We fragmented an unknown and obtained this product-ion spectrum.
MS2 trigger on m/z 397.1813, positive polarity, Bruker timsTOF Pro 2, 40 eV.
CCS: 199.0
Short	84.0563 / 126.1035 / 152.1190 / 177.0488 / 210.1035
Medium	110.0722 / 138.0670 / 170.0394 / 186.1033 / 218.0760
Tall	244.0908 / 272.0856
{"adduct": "[M+H]+", "formula": "C20H24N6OS", "smiles": "CC(Sc1nc(C2CC2)n(-c2ccccc2)n1)C(=O)Nc1ccnn1C(C)C", "name": "2-[(5-cyclopropyl-1-phenyl-1H-1,2,4-triazol-3-yl)sulfanyl]-N-[1-(propan-2-yl)-1H-pyrazol-5-yl]propanamide"}
